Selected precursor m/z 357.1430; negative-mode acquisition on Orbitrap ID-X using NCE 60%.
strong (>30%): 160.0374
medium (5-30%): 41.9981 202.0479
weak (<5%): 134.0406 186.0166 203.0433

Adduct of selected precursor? [M-H]-. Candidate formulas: C17H21F3N2O3 (-0.4 ppm), C22H24ClFO (+0.9 ppm), C9H24Cl2N10O (-2.5 ppm), C14H28ClFN2O3S (+2.7 ppm), C13H23N6O4P (-4.4 ppm); 38 CHNOPSFCl formulas within 5 ppm. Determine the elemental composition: C17H21F3N2O3. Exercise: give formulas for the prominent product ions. 160.0374 C7H5F3N-; 41.9981 CNO-. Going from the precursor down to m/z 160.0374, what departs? C10H15NO3. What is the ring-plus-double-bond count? 7. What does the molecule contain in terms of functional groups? amide; alcohol; benzene ring; trifluoromethyl. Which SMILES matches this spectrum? CC(=O)Nc1cc(C(=O)NC2CCC(CO)CC2)cc(C(F)(F)F)c1.
